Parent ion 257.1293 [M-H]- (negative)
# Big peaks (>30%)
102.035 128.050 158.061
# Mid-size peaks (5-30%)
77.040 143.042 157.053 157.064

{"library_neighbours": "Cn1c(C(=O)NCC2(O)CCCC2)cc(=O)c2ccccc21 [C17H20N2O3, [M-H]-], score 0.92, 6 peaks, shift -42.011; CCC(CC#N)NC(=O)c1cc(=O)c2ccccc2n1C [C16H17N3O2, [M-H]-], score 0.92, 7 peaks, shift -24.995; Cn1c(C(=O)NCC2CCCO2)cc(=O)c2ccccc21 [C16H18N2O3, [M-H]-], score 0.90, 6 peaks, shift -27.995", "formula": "C15H18N2O2", "smiles": "CCC(C)NC(=O)c1cc(=O)c2ccccc2n1C", "instrument": "Bruker timsTOF Pro 2", "collision_energy": "40 eV", "ccs": "162.7"}
